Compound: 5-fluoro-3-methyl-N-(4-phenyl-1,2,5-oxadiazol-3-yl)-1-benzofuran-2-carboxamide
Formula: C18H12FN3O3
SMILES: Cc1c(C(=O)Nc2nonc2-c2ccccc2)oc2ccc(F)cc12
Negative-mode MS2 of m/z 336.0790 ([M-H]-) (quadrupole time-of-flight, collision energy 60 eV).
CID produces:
0-5%: 95.030 / 161.040. 5-30%: 119.031 [C8H4F-] / 135.025 [C8H4FO-] / 149.040 [C9H6FO-] / 217.042. 30-100%: 101.039 [C8H5-] / 121.046 [C8H6F-].
CCS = 177.6
